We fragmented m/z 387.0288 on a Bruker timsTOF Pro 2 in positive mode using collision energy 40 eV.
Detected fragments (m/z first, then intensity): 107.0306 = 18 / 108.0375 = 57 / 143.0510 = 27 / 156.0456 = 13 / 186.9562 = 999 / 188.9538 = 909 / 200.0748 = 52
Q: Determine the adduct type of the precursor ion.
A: [M+H]+
Q: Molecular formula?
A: C14H16BrFN4OS
Q: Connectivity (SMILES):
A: Cn1c(SCc2ccc(F)cc2Br)nnc1N1CCOCC1
Q: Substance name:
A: 4-(5-{[(2-bromo-4-fluorophenyl)methyl]sulfanyl}-4-methyl-4H-1,2,4-triazol-3-yl)morpholine
